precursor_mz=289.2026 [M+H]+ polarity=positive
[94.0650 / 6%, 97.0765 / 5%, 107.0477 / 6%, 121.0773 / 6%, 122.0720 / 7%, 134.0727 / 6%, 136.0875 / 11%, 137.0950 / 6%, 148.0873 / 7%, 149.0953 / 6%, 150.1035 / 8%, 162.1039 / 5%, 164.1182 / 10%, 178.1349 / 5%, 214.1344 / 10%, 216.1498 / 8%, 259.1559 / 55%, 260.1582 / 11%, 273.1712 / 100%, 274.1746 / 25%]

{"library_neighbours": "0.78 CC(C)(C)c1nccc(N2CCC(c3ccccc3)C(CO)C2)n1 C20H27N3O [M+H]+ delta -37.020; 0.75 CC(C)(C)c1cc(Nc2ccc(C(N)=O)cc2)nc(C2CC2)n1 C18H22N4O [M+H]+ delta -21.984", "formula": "C16H24N4O", "fragments": "273.1712 C15H21N4O+, 259.1559 C14H19N4O+, 136.0875 C7H10N3+", "smiles": "CC(C)(C)c1nccc(N2CCCC3(CNC(=O)C3)C2)n1", "name": "7-(2-tert-butylpyrimidin-4-yl)-2,7-diazaspiro[4.5]decan-3-one", "instrument": "Bruker timsTOF Pro 2", "collision_energy": "60 eV", "ccs": "168.3"}
